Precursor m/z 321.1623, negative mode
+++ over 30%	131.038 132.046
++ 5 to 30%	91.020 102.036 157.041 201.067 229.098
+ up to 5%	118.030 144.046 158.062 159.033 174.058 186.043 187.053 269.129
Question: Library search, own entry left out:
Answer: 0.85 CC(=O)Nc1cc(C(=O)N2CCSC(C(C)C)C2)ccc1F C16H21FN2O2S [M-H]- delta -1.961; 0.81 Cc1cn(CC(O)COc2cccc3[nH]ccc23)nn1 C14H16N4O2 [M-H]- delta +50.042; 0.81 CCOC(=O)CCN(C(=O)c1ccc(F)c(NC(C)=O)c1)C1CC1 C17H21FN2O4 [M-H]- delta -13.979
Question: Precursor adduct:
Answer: [M-H]-
Question: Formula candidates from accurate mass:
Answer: C17H23FN2O3 (+0.9 ppm), C19H27ClO2 (-1.2 ppm), C11H24FN6O2P (+4.2 ppm), C15H23ClN6 (+7.2 ppm); 27 CHNOPSFCl formulas within 10 ppm
Question: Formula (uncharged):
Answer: C17H23FN2O3
Question: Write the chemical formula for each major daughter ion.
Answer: 201.067 C11H9N2O2-; 132.046 C8H6NO-; 131.038 C8H5NO-
Question: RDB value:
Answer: 7
Question: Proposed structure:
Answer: COC1(C)CC(NC(=O)c2ccc(F)c(NC(C)=O)c2)C1(C)C
Question: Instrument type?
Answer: Bruker timsTOF Pro 2
Question: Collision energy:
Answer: 60 eV
Question: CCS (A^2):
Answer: 184.4
